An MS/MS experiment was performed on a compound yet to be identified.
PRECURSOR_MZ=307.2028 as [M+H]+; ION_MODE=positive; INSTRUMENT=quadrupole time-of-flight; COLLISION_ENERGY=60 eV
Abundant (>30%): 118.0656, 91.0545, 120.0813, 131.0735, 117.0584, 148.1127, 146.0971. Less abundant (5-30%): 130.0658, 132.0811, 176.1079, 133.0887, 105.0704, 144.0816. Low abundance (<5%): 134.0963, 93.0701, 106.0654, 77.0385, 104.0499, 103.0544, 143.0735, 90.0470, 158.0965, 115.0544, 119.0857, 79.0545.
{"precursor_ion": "C17H27N2O3+", "fragments": "148.1127 C10H14N+; 146.0971 C10H12N+; 131.0735 C9H9N+; 130.0658 C9H8N+; 120.0813 C8H10N+; 118.0656 C8H8N+; 117.0584 C8H7N+; 91.0545 C7H7+", "formula": "C17H26N2O3", "groups": "alcohol, secondary amine, aniline nitrogen, benzene ring, morpholine", "smiles": "OC1(CNCc2ccccc2N2CCOCC2)CCOCC1"}
